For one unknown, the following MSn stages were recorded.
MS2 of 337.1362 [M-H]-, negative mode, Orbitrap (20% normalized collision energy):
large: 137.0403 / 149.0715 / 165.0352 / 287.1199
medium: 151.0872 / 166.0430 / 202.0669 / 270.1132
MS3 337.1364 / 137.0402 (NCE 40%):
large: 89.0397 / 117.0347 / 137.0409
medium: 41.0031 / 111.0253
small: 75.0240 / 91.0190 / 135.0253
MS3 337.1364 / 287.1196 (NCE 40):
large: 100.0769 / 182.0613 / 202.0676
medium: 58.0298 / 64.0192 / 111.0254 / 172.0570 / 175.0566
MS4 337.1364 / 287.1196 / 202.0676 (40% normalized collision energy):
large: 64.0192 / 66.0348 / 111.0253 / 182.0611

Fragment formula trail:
C17H19F2N2O3-, minus CH3FO gives C16H16FN2O2-, minus C4H7NO gives C12H9FNO-
Suggest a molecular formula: C17H20F2N2O3
Candidate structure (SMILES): CC(C)N1C(=O)CCC1C(=O)NC1(c2c(F)cccc2F)COC1
